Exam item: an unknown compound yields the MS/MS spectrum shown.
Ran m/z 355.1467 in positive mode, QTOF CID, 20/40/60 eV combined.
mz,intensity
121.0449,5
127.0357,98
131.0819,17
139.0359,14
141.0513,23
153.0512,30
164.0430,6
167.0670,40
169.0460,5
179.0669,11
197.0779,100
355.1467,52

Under [M+H]+, neutral M equals 355.1467 - 1.0073 = 354.1394 Da.
Elemental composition C17H20F2N2O4 (+0.9 ppm, RDBE 8), picked from 76 formulas within 10 ppm.
Diagnostic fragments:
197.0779 C11H11F2O+, loss of C6H10N2O3
167.0670 C10H9F2+, loss of C7H12N2O4
153.0512 C9H7F2+, loss of C8H14N2O4
141.0513 C8H7F2+, loss of C9H14N2O4
139.0359 C8H5F2+, loss of C9H16N2O4
131.0819 C5H11N2O2+, loss of C12H10F2O2
127.0357 C7H5F2+, loss of C10H16N2O4
Final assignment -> 1-[4-(2,4-difluorophenyl)oxane-4-carbonyl]-3-hydroxypyrrolidine-3-carboxamide, C17H20F2N2O4, NC(=O)C1(O)CCN(C(=O)C2(c3ccc(F)cc3F)CCOCC2)C1
Similar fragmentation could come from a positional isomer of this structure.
